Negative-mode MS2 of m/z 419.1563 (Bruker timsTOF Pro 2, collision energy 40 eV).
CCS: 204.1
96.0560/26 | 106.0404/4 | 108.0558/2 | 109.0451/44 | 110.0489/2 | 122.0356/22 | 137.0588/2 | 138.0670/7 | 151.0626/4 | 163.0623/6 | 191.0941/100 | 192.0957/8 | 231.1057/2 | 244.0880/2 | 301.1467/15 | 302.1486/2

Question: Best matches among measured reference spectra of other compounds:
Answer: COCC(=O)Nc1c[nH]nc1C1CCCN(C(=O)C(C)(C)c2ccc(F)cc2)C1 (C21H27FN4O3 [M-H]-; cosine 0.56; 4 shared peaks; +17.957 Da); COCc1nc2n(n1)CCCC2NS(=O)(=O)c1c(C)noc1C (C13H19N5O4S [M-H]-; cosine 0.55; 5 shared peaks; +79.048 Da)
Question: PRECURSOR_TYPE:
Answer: [M-H]-
Question: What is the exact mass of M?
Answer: 420.1631
Question: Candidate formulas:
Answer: C20H25FN4O3S (+1.0 ppm), C18H24F4N4OS (+6.9 ppm), C15H32O11S (-7.0 ppm), C17H21FN8O4 (-8.1 ppm), C16H29N4O5PS (+9.4 ppm); 175 CHNOPSFCl formulas within 10 ppm
Question: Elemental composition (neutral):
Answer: C20H25FN4O3S
Question: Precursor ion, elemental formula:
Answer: C20H24FN4O3S-
Question: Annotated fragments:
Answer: 191.0941 C9H11N4O-; 109.0451 C7H6F-; 96.0560 C4H6N3-
Question: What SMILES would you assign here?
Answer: Cc1cc(NC(=O)CN(Cc2cccc(F)c2)C2CC2)n(C2CCS(=O)(=O)C2)n1
